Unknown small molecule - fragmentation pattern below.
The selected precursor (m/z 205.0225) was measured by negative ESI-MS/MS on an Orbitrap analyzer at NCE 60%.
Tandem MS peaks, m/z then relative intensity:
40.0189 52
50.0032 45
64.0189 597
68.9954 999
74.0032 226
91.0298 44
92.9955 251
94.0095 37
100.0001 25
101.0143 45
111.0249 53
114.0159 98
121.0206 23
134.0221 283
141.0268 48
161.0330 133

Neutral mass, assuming [M-H]-: 205.0225 + 1.0073 = 206.0298 Da.
Got 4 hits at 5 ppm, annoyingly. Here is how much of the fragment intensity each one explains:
C5H10N4OS2 +0.8 ppm, 30%
C7H5F3N2O2 -2.6 ppm, 98%
C10H4F2N2O +2.9 ppm, 42%
Peak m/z 68.9954 is consistent with CF3-, a subformula of C7H5F3N2O2 but not of C10H4F2N2O.
The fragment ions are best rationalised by C7H5F3N2O2 (delta -2.6 ppm, RDBE 5).
Reading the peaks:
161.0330 C6H4F3N2-, loss of carbon dioxide (CO2)
141.0268 C6H3F2N2-, loss of CHFO2
101.0143 C6HN2-, loss of CH3F3O2
91.0298 C5H3N2-, loss of C2HF3O2
74.0032 C5N-, loss of C2H4F3NO2
68.9954 CF3-, loss of C6H4N2O2
Possible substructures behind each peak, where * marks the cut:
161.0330 *c1c(C(F)(F)F)ccnc1N
91.0298 *c1ccnc(N)c1*
68.9954 *C(F)(F)F
Taken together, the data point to 2-AMINO-4-(TRIFLUOROMETHYL)NICOTINIC ACID (C7H5F3N2O2; Nc1nccc(C(F)(F)F)c1C(=O)O).
Be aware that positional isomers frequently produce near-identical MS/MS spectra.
